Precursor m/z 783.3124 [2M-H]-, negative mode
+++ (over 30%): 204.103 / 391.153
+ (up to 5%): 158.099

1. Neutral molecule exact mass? 392.1597
2. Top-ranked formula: C20H20N6O3
3. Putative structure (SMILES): O=C(O)c1ccccc1C1CCN(C(=O)Nc2cccnc2-n2cncn2)CC1
4. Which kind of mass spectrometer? Bruker timsTOF Pro 2
5. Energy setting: 20/40/60 eV combined
6. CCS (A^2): 271.9
